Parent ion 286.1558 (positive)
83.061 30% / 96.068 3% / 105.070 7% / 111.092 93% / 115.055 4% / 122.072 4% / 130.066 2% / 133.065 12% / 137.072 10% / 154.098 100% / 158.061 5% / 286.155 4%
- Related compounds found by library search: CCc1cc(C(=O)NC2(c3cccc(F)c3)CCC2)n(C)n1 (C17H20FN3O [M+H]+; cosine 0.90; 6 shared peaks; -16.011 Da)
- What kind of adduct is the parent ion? [M+H]+
- Formulas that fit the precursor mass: C7H21FN7O2P (+2.4 ppm), C16H19N3O2 (+2.8 ppm), C8H23N5O4S (+5.1 ppm), C12H25ClFNO3 (-7.6 ppm); 21 CHNOPSFCl formulas within 10 ppm
- Molecular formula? C16H19N3O2
- What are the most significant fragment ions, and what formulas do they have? 154.098 C7H12N3O+; 111.092 C6H11N2+; 83.061 C4H7N2+
- Resolved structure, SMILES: CCc1cc(C(=O)NC2c3ccccc3CC2O)n(C)n1
- Instrument: Bruker timsTOF Pro 2
- CE: 40 eV
- CCS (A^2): 175.1
